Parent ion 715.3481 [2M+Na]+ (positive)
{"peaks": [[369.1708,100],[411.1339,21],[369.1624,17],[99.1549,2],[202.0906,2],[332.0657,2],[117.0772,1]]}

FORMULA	C18H23FN4O2
GROUPS	amide; methoxy; aniline nitrogen; benzene ring; piperazine; pyrazole; aryl fluoride
SMILES	COc1cc(N2CCN(C(=O)c3cnn(C(C)C)c3)CC2)ccc1F
INSTRUMENT	Bruker timsTOF Pro 2
COLLISION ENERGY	20 eV
CCS	270.5
